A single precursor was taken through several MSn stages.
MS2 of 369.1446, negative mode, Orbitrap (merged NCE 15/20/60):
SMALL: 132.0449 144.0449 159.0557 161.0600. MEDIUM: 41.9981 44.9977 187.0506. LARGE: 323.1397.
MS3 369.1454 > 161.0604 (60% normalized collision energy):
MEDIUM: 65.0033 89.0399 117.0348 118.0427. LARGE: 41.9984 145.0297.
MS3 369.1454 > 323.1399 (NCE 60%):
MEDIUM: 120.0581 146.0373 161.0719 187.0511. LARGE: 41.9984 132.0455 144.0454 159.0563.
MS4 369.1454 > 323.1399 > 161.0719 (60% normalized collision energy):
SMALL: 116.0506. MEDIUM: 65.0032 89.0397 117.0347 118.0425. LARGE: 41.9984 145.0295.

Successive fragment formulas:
C20H21N2O5- -(C10H12N2O3)-> C10H9O2-
C20H21N2O5- -(CH2O2)-> C19H19N2O3- -(C10H10O2)-> C9H9N2O-
adduct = [M+HCOO]-
formula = C19H20N2O3
smiles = COc1cc(CC(=O)Nc2cccc3c2CCNC3=O)ccc1C
